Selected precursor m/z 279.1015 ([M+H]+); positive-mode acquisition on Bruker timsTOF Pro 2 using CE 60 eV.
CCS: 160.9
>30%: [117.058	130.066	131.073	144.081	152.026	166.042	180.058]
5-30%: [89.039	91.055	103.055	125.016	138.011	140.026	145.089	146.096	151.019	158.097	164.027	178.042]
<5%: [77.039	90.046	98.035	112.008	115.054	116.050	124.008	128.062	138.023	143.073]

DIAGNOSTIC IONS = 125.016 = chlorobenzyl
FORMULA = C13H15ClN4O
GROUPS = aniline nitrogen, benzene ring, aryl chloride
SMILES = O=c1nc(CN2CCCCc3c(Cl)cccc32)[nH][nH]1
NAME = 5-[(6-chloro-2,3,4,5-tetrahydro-1H-1-benzazepin-1-yl)methyl]-2,3-dihydro-1H-1,2,4-triazol-3-one
